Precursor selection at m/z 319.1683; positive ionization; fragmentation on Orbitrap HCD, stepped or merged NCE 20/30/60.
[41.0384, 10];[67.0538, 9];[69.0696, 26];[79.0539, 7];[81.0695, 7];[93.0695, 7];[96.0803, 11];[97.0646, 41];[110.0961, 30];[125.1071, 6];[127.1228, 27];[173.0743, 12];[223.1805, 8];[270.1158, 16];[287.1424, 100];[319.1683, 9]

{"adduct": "[M+H]+", "formula": "C14H26N2O4S", "neutral_losses": "CH4O (methanol) to 287.1424", "smiles": "COC1(CS(=O)(=O)N2CC3CCCC3(N)C2)CCOCC1"}
